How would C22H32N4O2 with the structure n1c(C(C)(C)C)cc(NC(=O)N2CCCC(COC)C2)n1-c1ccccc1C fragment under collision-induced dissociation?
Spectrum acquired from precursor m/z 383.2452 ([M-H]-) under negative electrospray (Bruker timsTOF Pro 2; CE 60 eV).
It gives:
strong (>30%): 238.099 [C14H12N3O-]
medium (5-30%): 154.053 [C10H6N2-] 164.083 [C8H10N3O-] 197.059 254.128 [C15H16N3O-] 367.215 [C21H27N4O2-]
weak (<5%): 211.124 [C14H15N2-]
